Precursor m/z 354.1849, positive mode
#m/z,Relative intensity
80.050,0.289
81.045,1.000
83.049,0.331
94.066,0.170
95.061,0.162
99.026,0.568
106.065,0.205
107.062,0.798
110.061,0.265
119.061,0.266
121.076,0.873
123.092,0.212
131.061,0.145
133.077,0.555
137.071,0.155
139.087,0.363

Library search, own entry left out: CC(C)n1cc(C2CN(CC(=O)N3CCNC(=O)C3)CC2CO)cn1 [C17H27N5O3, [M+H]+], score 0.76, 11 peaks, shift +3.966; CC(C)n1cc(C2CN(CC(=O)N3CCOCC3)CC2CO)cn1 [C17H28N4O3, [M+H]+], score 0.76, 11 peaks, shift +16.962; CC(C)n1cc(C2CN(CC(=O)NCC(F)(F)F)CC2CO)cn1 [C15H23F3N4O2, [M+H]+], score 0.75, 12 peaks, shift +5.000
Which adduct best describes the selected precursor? [M+H]+
Determine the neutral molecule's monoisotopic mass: 353.1773
Formula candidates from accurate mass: C17H27N3O3S (+0.9 ppm), C10H27N9OS2 (-1.1 ppm), C16H29ClFNO4 (+2.0 ppm), C14H28FN3O4S (-2.4 ppm), C13H27N3O8 (-6.2 ppm); 42 CHNOPSFCl formulas within 10 ppm
Provide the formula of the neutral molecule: C17H27N3O3S
Which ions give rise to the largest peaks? 133.077 C8H9N2+; 121.076 C7H9N2+; 107.062 C6H7N2+; 99.026 C5H7S+; 81.045 C4H5N2+
From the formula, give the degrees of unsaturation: 6
Structural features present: amide; alcohol; thioether; pyrrolidine; pyrazole
Canonical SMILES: CC(C)n1cc(C2CN(C(=O)C3(O)CCSCC3)CC2CO)cn1
Instrument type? Bruker timsTOF Pro 2
Energy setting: 60 eV
CCS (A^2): 189.2
